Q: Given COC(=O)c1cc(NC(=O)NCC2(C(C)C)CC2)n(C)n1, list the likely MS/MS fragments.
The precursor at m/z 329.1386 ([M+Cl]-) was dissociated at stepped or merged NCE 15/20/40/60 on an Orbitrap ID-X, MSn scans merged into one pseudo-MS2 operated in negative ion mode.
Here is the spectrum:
+++ (above 30% of base peak) at m/z 154.0622,293.1614.
++ (5-30%) at m/z 139.0387,329.1379.
